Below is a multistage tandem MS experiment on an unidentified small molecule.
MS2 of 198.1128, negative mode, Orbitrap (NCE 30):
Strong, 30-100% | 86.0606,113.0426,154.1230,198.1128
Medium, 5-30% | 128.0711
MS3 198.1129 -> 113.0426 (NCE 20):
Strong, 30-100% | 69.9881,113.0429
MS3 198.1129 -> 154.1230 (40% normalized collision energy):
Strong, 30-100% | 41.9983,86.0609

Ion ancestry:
C10H16NO3- -(CO2)-> C9H16NO-
adduct	[M-H]-
formula	C10H17NO3
smiles	CC(C)C(=O)N1CCC(C(=O)O)CC1
